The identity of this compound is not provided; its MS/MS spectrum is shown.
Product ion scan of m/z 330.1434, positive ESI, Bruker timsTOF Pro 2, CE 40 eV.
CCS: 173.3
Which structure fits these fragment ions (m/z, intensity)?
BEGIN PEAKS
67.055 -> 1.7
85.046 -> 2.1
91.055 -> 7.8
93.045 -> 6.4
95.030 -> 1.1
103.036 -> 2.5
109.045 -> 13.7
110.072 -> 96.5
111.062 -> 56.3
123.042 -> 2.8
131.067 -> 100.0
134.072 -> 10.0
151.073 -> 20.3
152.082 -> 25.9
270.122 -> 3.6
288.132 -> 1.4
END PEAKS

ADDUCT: [M+H]+
NEUTRAL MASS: 329.1351
PRECURSOR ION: C15H19F3N3O2+
FRAGMENTS: 152.082 C7H10N3O+; 131.067 C7H9F2+; 110.072 C5H8N3+
FORMULA: C15H18F3N3O2
RDBE: 7
GROUPS: amide; pyridine; trifluoromethyl
SMILES: CC(=O)Nc1cccnc1NC(=O)C1CCCC(C(F)(F)F)C1
NAME: N-(3-acetamidopyridin-2-yl)-3-(trifluoromethyl)cyclohexane-1-carboxamide
